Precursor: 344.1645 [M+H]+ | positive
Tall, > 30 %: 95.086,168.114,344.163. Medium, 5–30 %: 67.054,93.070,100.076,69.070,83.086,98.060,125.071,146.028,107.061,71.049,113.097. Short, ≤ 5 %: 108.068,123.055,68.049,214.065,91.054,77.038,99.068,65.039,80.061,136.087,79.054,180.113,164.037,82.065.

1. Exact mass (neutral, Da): 343.1566
2. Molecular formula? C15H25N3O4S
3. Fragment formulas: 168.114 C8H14N3O+; 100.076 C5H10NO+; 98.060 C5H8NO+; 95.086 C7H11+; 93.070 C7H9+; 83.086 C6H11+; 69.070 C5H9+; 67.054 C5H7+
4. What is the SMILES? CC1CC(CS(=O)(=O)N2CCOC(Cn3cccn3)C2)CCO1
5. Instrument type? Bruker timsTOF Pro 2
6. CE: 40 eV
7. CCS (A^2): 179.5
